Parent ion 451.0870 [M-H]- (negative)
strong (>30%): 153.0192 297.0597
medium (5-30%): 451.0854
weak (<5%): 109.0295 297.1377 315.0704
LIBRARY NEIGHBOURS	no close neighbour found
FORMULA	C20H20O12
CLASS	Benzoic acids and derivatives
SMILES	O=C(OCC1OC(OC(=O)c2ccc(O)c(O)c2)C(O)C(O)C1O)c1ccc(O)c(O)c1
NAME	[(2R,3S,4S,5R,6S)-6-(3,4-dihydroxybenzoyl)oxy-3,4,5-trihydroxyoxan-2-yl]methyl 3,4-dihydroxybenzoate
INSTRUMENT	Orbitrap ID-X
COLLISION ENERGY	NCE 20%
